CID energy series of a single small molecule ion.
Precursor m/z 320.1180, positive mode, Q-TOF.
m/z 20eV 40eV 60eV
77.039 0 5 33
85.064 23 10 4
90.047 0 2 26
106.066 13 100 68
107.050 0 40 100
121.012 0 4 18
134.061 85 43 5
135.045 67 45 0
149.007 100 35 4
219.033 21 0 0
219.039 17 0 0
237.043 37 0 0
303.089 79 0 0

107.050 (C7H7O+) becomes the base peak at high energy, while 149.007 (C8H5OS+) holds that role at low energy.
- Anyone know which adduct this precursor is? [M+H]+
- Which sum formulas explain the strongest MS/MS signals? 303.089 C14H15N4O2S+, 219.033 C9H7N4OS+, 149.007 C8H5OS+, 121.012 C7H5S+, 107.050 C7H7O+, 106.066 C7H8N+, 90.047 C7H6+, 85.064 C5H9O+
- Candidate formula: C14H17N5O2S
- Tentative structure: c1(SCc2ccc(C(N)=O)cc2)nnnn1C1CCOCC1
